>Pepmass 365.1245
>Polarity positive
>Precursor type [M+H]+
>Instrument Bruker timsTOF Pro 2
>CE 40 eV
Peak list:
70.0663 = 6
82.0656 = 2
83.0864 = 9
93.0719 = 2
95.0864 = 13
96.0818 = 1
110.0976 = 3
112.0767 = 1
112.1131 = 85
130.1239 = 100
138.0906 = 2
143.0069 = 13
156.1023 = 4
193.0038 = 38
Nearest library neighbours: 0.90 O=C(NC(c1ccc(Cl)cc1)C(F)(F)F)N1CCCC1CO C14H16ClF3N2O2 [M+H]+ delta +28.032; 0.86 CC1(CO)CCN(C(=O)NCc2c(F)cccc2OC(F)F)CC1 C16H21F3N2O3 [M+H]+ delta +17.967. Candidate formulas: C16H20ClF3N2O2 (+1.9 ppm), C10H25ClN4O6S (-3.0 ppm), C15H23F2N2O2PS (-3.8 ppm), C18H21ClN2O4 (-4.8 ppm), C14H22FN2O6P (-7.5 ppm); 113 CHNOPSFCl formulas within 10 ppm. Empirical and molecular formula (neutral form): C16H20ClF3N2O2. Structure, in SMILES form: CC1CN(C(=O)NC(c2ccc(Cl)cc2)C(F)(F)F)CC1(C)CO.
